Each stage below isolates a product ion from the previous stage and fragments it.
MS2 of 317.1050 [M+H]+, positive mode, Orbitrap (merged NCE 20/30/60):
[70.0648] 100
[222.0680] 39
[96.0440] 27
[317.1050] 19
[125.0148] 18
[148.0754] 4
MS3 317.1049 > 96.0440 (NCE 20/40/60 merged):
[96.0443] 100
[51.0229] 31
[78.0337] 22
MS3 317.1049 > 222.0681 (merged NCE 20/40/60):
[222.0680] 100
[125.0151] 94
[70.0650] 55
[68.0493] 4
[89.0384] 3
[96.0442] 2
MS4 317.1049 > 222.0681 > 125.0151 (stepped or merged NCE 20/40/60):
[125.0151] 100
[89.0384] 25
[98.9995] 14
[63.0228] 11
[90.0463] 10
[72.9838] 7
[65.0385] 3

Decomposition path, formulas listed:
C17H18ClN2O2+ -(C12H12ClNO)-> C5H6NO+
C17H18ClN2O2+ -(C5H5NO)-> C12H13ClNO+ -(C5H7NO)-> C7H6Cl+
1. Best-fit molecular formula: C17H17ClN2O2
2. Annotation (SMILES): Clc1ccc(CC(=O)N2CCC(Oc3ccccn3)C2)cc1
